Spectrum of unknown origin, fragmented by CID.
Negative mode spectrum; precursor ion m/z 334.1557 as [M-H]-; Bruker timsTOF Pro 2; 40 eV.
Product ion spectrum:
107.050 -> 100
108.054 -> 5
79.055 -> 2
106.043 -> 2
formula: C20H21N3O2
groups: amide, phenol, benzene ring, pyrazole
smiles: c1(O)cccc(CC(=O)NCc2ccccc2-n2nc(C)cc2C)c1
